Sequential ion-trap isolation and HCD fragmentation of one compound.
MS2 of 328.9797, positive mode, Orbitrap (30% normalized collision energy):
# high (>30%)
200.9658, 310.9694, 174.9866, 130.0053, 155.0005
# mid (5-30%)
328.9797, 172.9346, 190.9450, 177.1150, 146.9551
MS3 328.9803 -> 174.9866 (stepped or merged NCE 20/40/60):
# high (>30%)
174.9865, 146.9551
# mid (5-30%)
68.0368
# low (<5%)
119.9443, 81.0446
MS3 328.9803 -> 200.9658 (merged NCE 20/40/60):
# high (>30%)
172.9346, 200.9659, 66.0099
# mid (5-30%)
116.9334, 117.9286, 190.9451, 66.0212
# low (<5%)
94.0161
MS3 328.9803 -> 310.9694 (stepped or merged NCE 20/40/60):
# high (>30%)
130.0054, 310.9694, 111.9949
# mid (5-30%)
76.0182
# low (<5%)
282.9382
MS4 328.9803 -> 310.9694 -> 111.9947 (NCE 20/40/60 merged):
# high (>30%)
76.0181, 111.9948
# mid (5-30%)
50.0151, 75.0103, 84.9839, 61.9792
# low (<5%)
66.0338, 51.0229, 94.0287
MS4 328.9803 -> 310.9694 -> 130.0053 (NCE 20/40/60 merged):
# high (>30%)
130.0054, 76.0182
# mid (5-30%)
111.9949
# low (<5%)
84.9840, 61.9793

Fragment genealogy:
C11H11BrClN4O+ -(C6H3ClN2O)-> C5H8BrN2+
C11H11BrClN4O+ -(C5H5ClN2)-> C6H6BrN2O+
C11H11BrClN4O+ -(H2O)-> C11H9BrClN4+ -(C6H6BrN3)-> C5H3ClN+
{"adduct": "[M+H]+", "formula": "C11H10BrClN4O", "smiles": "CCn1ncc(Br)c1C(=O)Nc1ccc(Cl)cn1"}
